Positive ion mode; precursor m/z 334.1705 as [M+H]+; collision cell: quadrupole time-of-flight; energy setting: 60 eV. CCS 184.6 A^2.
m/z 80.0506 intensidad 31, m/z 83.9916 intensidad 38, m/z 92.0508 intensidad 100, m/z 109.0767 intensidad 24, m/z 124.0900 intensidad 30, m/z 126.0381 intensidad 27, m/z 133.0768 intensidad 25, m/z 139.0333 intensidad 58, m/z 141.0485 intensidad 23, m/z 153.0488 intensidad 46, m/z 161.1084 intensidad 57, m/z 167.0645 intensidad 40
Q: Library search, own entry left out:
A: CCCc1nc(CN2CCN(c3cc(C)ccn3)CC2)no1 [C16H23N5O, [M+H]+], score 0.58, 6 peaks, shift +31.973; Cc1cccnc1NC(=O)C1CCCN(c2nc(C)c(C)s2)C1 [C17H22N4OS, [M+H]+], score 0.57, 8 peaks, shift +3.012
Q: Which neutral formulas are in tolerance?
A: C16H23N5OS (+2.7 ppm), C14H25FN3O3P (+4.4 ppm), C12H23N5O6 (-4.8 ppm), C15H22F3N3O2 (-9.6 ppm); 34 CHNOPSFCl formulas within 10 ppm
Q: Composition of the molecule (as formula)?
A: C16H23N5OS
Q: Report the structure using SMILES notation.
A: Cc1n[nH]c(C)c1NC(=O)CSc1ncc(C(C)C)n1C1CC1
